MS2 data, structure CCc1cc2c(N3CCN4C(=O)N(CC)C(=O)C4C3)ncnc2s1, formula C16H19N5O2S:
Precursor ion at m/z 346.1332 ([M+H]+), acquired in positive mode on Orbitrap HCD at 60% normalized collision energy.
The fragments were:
mid (5–30 %) at m/z 44.0495 [C2H6N+] / 150.0244 [C7H6N2S+] / 163.0322 [C8H7N2S+] / 164.0400 [C8H8N2S+] / 165.0481 [C8H9N2S+] / 167.0813 [C8H11N2O2+] / 178.0431 [C8H8N3S+] / 179.0637 / 180.0589 [C8H10N3S+] / 190.0432 [C9H8N3S+] / 204.0588 [C10H10N3S+] / 245.0855 [C12H13N4S+].
high (> 30 %) at m/z 68.0494 [C4H6N+] / 191.0510 [C9H9N3S+] / 192.0589 [C9H10N3S+] / 206.0743 [C10H12N3S+].
